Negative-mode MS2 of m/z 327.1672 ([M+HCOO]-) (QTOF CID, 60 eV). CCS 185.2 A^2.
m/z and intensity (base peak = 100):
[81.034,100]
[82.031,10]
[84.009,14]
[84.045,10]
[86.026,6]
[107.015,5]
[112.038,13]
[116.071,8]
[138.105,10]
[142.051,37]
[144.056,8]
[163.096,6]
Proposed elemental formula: C13H22N4O3
In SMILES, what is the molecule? C1(CO)(NC(=O)Nc2cnn(C(C)(C)C)c2)CCOC1
